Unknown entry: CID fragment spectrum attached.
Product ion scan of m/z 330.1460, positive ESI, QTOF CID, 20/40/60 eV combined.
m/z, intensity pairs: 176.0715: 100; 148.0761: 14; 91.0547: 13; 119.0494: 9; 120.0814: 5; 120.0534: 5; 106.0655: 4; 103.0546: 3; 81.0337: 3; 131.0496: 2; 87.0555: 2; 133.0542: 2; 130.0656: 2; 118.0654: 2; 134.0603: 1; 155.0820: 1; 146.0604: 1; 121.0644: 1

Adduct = [M+H]+
Precursor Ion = C17H20N3O4+
Fragments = 176.0715 C10H10NO2+; 148.0761 C9H10NO+; 120.0814 C8H10N+; 119.0494 C8H7O+; 91.0547 C7H7+
Formula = C17H19N3O4
Rdbe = 10
Smiles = CC(NC(=O)N(C)Cc1ccco1)c1ccc2c(c1)NC(=O)CO2
Name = 3-[(furan-2-yl)methyl]-3-methyl-1-[1-(3-oxo-3,4-dihydro-2H-1,4-benzoxazin-6-yl)ethyl]urea
